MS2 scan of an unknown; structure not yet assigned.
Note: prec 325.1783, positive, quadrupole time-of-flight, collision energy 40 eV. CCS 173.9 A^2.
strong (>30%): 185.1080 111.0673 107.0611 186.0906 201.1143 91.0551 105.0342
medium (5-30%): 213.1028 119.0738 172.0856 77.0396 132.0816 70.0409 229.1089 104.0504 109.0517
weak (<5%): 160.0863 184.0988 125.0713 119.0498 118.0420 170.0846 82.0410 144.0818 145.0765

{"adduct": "[M+H]+", "formula": "C17H20N6O", "smiles": "c1(Cn2nc(C)cc2C)ccc(C(=O)N(C)Cc2nnc[nH]2)cc1"}
